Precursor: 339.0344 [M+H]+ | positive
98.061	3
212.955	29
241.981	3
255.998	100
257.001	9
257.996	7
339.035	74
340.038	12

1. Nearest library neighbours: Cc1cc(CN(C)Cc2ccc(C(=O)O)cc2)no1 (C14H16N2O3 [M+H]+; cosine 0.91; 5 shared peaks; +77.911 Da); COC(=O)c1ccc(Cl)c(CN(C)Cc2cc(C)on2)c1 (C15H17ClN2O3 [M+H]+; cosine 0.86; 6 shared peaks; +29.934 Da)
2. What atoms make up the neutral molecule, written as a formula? C14H15BrN2O3
3. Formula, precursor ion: C14H16BrN2O3+
4. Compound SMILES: Cc1cc(CN(C)Cc2ccc(C(=O)O)cc2Br)no1
5. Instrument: Bruker timsTOF Pro 2
6. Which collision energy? 20 eV
7. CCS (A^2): 168.5
